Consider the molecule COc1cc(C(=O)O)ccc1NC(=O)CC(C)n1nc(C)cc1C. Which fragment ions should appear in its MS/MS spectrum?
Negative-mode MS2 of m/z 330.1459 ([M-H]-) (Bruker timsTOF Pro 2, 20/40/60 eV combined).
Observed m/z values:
<pre>
95.0604|100
107.0367|32
134.0243|12
163.0878|4
175.0632|13
190.0863|30
271.1317|5
286.1556|73
330.1458|95
</pre>
Ion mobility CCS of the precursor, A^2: 212.0
